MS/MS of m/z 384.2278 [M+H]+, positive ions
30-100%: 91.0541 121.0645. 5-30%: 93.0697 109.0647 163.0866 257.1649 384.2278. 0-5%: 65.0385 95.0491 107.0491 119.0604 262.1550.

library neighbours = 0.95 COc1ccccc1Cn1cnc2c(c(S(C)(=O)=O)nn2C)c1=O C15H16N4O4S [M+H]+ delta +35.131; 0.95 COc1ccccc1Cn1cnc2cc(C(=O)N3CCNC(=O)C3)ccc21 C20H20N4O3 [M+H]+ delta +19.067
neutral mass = 383.2209
formula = C22H29N3O3
precursor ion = C22H30N3O3+
smiles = COc1ccccc1CN(CC1CCCO1)C(=O)c1c2c(nn1C)CCCC2
instrument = Orbitrap ID-X
collision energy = merged NCE 20/30/60
